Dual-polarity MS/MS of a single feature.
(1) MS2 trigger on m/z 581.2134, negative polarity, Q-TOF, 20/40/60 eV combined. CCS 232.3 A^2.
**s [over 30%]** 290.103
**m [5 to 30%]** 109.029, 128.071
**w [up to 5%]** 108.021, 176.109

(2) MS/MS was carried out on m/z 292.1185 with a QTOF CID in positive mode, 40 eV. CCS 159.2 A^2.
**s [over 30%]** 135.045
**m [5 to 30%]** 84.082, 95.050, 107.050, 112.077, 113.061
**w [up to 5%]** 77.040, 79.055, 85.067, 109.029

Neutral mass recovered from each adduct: 291.1103 from 581.2134 as [2M-H]-, 291.1112 from 292.1185 as [M+H]+.
{"formula": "C15H17NO5", "fragments": "from the [2M-H]- precursor, 290.103 C15H16NO5-; 176.109 C11H14NO-; 128.071 C6H10NO2-; 109.029 C6H5O2-", "smiles": "CC(NC(=O)C1COc2ccccc2O1)(C(=O)O)C1CC1"}
